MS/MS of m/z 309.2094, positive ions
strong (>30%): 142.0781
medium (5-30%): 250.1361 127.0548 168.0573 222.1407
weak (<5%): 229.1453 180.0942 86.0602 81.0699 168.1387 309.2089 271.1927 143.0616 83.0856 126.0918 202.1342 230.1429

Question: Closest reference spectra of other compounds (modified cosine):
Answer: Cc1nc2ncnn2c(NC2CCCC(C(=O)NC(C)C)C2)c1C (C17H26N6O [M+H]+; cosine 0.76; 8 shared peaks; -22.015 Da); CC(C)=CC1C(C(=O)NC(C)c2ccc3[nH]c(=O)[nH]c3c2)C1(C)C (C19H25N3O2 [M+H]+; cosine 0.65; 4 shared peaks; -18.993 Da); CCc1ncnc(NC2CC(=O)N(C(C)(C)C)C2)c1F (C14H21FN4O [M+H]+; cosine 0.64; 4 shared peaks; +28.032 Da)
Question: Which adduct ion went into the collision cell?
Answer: [M+H]+
Question: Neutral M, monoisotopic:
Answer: 308.2012
Question: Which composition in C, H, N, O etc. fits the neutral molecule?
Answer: C16H25FN4O
Question: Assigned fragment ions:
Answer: 250.1361 C13H17FN3O+, 229.1453 C13H17N4+, 222.1407 C12H17FN3+, 180.0942 C9H11FN3+, 142.0781 C6H9FN3+
Question: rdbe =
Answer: 6
Question: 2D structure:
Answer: CCc1ncnc(NC2CCCC(C(=O)NC(C)C)C2)c1F
Question: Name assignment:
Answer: 3-[(6-ethyl-5-fluoropyrimidin-4-yl)amino]-N-(propan-2-yl)cyclohexane-1-carboxamide
Question: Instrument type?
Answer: Bruker timsTOF Pro 2
Question: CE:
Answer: 40 eV
Question: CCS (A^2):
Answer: 178.6
